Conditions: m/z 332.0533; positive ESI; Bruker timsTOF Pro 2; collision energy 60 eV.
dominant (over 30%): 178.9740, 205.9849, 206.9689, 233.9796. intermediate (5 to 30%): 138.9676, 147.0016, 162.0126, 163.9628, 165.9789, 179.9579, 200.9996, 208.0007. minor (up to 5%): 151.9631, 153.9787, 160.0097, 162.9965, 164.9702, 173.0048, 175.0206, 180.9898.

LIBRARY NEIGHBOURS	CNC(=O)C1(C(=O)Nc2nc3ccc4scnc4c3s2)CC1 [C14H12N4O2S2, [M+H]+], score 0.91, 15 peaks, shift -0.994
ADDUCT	[M+H]+
FORMULA	C15H13N3O2S2
SMILES	C=CC1OCCC1C(=O)Nc1nc2ccc3scnc3c2s1
